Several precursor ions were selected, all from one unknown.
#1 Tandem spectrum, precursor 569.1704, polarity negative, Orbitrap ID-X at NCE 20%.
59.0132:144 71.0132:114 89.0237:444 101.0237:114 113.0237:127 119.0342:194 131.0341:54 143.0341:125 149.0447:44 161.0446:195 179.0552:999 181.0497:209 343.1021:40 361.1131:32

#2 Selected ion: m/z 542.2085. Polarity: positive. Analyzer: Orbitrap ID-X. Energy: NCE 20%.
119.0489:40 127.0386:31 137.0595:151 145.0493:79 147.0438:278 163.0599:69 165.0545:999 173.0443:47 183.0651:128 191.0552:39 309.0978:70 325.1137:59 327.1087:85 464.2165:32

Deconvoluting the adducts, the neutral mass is 524.1722 from 569.1704 as [M+HCOO]-; 524.1747 from 542.2085 as [M+NH4]+.
Formula	C21H32O15
Fragments	from the [M+NH4]+ precursor, 327.1087 C15H19O8+; 183.0651 C9H11O4+; 165.0545 C9H9O3+; 147.0438 C9H7O2+; 137.0595 C8H9O2+
Class	Organic oxygen compounds > Organooxygen compounds
Smiles	OCC1OC(OCC2OC(OC3OC=CC4C(O)C5OC5(CO)C34)C(O)C(O)C2O)C(O)C(O)C1O
Name	Rehmannioside A
Reported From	Rehmannia glutinosa
